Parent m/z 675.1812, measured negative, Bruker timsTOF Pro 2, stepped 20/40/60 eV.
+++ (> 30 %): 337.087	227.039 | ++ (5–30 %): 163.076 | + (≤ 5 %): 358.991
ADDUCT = [2M-H]-
NEUTRAL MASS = 338.0936
FORMULA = C15H18N2O5S
PRECURSOR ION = C30H35N4O10S2-
SMILES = Cc1noc(C)c1NS(=O)(=O)c1cc(C(=O)O)ccc1C(C)C
